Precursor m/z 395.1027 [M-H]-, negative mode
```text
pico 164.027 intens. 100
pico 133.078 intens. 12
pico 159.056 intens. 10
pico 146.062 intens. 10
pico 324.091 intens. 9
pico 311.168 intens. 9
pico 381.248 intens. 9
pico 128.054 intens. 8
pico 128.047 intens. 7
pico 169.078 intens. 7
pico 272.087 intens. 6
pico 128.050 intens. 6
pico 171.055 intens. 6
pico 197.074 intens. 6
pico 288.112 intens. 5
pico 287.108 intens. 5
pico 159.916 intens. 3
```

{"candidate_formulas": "C19H17ClN6O2 (-0.4 ppm), C21H20ClF3O2 (-1.0 ppm), C13H27ClF2N2O3S2 (-5.0 ppm), C9H24Cl2FN8O2P (-5.3 ppm), C12H20N4O11 (-7.3 ppm); 188 CHNOPSFCl formulas within 10 ppm", "formula": "C19H17ClN6O2", "fragments": "324.091 C18H15ClN3O-, 159.056 C9H7N2O-, 146.062 C9H8NO-, 133.078 C8H9N2-, 128.050 C9H6N-", "rdbe": "14", "groups": "amide, urea, benzene ring, aryl chloride", "smiles": "Cc1c(C(=O)Nc2ccc3c(c2)N(C(N)=O)CC3)nnn1-c1ccccc1Cl", "name": "6-[1-(2-chlorophenyl)-5-methyl-1H-1,2,3-triazole-4-amido]-2,3-dihydro-1H-indole-1-carboxamide", "instrument": "Bruker timsTOF Pro 2", "collision_energy": "40 eV", "ccs": "206.6"}
